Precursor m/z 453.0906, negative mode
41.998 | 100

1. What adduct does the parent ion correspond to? [M-H]-
2. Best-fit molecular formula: C18H22N4O6S2
3. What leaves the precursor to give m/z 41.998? C17H21N3O5S2
4. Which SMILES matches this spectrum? Cn1cc(S(=O)(=O)N2CCOCC2)cc1C(=O)NS(=O)(=O)N1CCc2ccccc21
5. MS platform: Orbitrap ID-X
6. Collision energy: 60% (normalized)
